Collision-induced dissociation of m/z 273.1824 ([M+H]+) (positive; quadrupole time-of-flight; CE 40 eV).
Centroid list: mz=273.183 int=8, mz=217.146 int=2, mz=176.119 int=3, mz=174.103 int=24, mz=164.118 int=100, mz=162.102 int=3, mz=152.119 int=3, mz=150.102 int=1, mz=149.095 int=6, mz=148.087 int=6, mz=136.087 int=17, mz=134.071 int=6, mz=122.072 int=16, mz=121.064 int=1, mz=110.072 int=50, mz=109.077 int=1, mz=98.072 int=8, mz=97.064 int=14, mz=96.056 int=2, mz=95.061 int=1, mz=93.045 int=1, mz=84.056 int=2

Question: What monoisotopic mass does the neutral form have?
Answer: 272.1749
Question: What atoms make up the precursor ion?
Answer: C14H21N6+
Question: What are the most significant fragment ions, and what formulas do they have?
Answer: 174.103 C10H12N3+, 164.118 C9H14N3+, 110.072 C5H8N3+
Question: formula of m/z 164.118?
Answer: C9H14N3+
Question: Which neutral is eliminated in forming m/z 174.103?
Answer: C4H9N3
Question: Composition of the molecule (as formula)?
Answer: C14H20N6
Question: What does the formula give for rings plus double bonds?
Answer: 8
Question: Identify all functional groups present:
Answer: aniline nitrogen, piperidine, pyrimidine
Question: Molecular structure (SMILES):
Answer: Cc1ccnc(N2CCC(Cc3nncn3C)CC2)n1
